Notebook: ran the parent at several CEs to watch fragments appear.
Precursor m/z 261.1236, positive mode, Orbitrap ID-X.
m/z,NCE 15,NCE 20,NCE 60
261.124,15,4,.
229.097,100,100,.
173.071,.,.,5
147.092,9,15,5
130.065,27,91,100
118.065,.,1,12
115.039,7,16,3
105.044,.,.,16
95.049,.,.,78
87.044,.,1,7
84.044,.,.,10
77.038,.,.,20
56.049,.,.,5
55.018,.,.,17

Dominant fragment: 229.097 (C13H13N2O2+) at low energy, 130.065 (C9H8N+) at high energy.
Question: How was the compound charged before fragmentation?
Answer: [M+H]+
Question: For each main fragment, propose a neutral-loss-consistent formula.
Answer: 229.097 C13H13N2O2+, 147.092 C9H11N2+, 130.065 C9H8N+, 118.065 C8H8N+, 115.039 C5H7O3+, 105.044 C6H5N2+, 77.038 C6H5+, 55.018 C3H3O+
Question: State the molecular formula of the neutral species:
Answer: C14H16N2O3
Question: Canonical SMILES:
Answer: COC(=O)CCC(=O)N1CCC(c2ccccc2)=N1
